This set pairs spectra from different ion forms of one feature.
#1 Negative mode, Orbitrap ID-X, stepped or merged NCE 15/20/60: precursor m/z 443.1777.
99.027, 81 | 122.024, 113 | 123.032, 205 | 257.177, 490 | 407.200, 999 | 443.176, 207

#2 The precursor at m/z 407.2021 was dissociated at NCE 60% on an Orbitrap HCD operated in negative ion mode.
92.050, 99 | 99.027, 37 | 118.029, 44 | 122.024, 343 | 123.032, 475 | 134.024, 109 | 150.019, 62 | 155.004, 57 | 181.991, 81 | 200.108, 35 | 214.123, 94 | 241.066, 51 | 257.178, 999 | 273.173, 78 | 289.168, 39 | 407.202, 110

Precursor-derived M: 408.2083 from 443.1777 as [M+Cl]-, 408.2094 from 407.2021 as [M-H]-.
1. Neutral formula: C21H32N2O4S
2. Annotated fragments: from the [M+Cl]- precursor, 407.200 C21H31N2O4S-; 99.027 C5H7S-
3. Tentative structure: CCCCC1CCC(C(=O)Nc2ccc(S(=O)(=O)N3CCOCC3)cc2)CC1
